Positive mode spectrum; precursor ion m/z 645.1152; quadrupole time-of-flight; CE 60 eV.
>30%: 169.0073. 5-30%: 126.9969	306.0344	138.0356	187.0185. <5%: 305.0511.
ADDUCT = [2M+H]+
NEUTRAL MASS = 322.0536
FORMULA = C13H11FN4O3S
SMILES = CC(=O)Nc1nc(C(=O)Nc2ccc(F)c(C(N)=O)c2)cs1
